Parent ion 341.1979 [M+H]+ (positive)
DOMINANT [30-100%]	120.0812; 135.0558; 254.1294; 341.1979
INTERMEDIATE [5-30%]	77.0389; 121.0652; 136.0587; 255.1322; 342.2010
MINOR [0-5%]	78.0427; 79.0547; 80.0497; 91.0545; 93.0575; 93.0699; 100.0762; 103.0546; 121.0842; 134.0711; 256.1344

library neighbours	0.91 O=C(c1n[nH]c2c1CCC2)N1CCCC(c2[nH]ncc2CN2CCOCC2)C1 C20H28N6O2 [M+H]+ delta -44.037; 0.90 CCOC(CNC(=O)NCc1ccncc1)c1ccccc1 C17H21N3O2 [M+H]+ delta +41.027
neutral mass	340.1899
formula	C19H24N4O2
diagnostic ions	77.0389 = phenyl
name	5-cyclopropyl-N-{4-[2-(morpholin-4-yl)ethyl]phenyl}-1H-pyrazole-3-carboxamide
smiles	c1c(C(=O)Nc2ccc(CCN3CCOCC3)cc2)n[nH]c1C1CC1
instrument	Bruker timsTOF Pro 2
collision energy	20/40/60 eV combined
ccs	192.7
